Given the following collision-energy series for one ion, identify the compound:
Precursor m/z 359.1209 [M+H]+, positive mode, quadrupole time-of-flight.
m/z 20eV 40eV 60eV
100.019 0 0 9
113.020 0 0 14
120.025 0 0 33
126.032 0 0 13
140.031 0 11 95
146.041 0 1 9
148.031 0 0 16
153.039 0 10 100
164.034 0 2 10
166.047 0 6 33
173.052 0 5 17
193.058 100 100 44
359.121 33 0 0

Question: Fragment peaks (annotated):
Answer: 193.058 C10H7F2N2+; 113.020 C6H3F2+
Question: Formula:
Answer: C19H16F2N2O3
Question: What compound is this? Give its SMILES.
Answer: Fc1cccc(F)c1-n1ccc(COc2ccc3c(c2)OCCCO3)n1
